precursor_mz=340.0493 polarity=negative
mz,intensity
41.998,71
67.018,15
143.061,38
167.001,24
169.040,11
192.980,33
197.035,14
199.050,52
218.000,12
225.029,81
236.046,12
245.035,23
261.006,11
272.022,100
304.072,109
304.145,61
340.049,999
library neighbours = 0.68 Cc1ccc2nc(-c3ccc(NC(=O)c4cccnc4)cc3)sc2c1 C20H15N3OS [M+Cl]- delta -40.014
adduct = [M-H]-
neutral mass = 341.0567
formula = C17H12ClN3O3
precursor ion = C17H11ClN3O3-
fragments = 304.072 C17H10N3O3-, 272.022 C13H7ClN3O2-, 225.029 C12H5N2O3-
smiles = c1coc(C(=O)Nc2ccc(NC(=O)c3cccnc3)cc2Cl)c1
instrument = Orbitrap ID-X
collision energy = NCE 20/45/60 merged
